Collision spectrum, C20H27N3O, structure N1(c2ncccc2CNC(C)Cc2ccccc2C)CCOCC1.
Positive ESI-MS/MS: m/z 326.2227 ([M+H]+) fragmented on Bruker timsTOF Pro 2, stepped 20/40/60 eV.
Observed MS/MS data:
{"Mz": [85.052, 92.050, 121.077, 133.077, 147.093, 149.071, 149.108, 159.092, 177.103], "intensity": [3, 15, 20, 10, 3, 12, 8, 2, 100]}
Ion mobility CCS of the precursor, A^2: 174.3
